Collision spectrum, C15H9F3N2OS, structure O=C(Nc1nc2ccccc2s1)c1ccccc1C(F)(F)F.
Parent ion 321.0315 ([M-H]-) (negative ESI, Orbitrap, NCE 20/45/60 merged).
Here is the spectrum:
145.0265|75 [C7H4F3-] / 189.0164|4 / 233.0176|4 [C14H5N2S-] / 253.0236|4 [C14H6FN2S-] / 261.0124|3 [C15H5N2OS-] / 281.0183|10 [C15H6FN2OS-] / 321.0313|100 [C15H8F3N2OS-]
